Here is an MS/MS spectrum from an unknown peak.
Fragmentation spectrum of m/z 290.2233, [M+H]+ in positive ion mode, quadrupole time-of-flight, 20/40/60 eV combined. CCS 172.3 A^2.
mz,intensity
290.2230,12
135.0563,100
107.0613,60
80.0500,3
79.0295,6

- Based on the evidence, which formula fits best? C17H27N3O
- Deduced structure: CCCC1(CCC)CCCN1C(=O)CCc1cnccn1
